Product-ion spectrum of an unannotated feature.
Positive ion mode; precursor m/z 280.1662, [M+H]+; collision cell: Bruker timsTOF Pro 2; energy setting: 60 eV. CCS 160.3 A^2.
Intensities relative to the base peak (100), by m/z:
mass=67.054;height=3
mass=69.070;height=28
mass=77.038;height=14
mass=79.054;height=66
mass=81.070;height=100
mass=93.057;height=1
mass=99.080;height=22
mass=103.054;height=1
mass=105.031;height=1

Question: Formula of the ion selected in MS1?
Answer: C14H22N3O3+
Question: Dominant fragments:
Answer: 81.070 C6H9+, 79.054 C6H7+, 69.070 C5H9+
Question: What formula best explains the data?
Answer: C14H21N3O3
Question: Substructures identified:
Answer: amide
Question: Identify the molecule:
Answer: N-[(5-cyclopropyl-1,2,4-oxadiazol-3-yl)methyl]-N,4-dimethyloxane-4-carboxamide
Question: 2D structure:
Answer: CN(Cc1noc(C2CC2)n1)C(=O)C1(C)CCOCC1
